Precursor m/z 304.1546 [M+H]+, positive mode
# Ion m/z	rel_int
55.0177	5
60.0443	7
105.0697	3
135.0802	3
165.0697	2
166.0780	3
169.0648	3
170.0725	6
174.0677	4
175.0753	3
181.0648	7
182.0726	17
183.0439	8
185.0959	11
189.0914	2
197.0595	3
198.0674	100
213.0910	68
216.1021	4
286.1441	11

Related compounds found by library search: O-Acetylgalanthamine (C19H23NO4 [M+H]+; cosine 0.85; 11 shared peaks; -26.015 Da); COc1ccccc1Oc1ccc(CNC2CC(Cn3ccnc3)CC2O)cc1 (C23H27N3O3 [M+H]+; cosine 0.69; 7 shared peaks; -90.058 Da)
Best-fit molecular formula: C17H21NO4
Based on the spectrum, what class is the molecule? Alkaloids and derivatives > Amaryllidaceae alkaloids
Classification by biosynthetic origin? Alkaloids > Tyrosine alkaloids > Amarylidaceae alkaloids
What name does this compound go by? Galanthamine N-Oxide
Give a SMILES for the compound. COc1ccc2c3c1OC1CC(O)C=CC31CC[N+](C)([O-])C2
Which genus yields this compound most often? Lycoris
Instrument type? Orbitrap ID-X
CE: NCE 60%
